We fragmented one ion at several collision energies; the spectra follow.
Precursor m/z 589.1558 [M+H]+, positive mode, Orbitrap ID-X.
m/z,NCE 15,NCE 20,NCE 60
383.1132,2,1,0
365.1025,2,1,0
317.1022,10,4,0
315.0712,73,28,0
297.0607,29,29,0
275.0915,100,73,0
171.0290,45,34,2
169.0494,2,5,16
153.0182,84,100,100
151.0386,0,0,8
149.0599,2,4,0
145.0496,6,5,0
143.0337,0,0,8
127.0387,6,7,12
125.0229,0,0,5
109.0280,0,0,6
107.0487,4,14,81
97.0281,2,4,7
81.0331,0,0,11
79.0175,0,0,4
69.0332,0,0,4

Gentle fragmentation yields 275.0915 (C15H15O5+) as the main ion, while stronger fragmentation makes 153.0182 (C7H5O4+) the main ion.
1. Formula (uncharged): C28H28O14
2. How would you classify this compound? Flavonoids / Flavonoid glycosides
3. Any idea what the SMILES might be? c1(O)cc(C(=O)OCC2OC(Oc3cc(O)c(C(=O)CCc4ccc(O)cc4)c(O)c3)C(O)C(O)C2O)cc(O)c1O
